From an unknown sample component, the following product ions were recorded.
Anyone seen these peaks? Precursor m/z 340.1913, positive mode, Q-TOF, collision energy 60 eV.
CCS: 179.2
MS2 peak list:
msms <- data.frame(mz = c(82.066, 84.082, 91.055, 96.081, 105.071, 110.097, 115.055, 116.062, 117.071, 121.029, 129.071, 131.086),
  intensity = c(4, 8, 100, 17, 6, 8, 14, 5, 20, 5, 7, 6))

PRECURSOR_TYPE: [M+H]+. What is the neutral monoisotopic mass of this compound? 339.1834. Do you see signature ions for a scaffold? 91.055 = benzyl/tropylium, 84.082 = tetrahydropyridinium (piperidine type). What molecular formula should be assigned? C21H25NO3. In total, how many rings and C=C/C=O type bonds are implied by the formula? 10. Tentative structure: O=C(O)c1ccccc1OCCN1CCC(Cc2ccccc2)CC1.
